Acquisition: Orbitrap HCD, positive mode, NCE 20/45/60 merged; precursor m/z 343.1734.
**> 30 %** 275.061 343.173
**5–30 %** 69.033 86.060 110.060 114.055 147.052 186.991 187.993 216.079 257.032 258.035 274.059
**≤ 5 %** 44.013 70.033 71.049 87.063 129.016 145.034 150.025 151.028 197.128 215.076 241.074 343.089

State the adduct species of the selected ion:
[M+Na]+
From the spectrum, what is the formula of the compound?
C16H24N4O3
Parent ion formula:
C16H24N4NaO3+
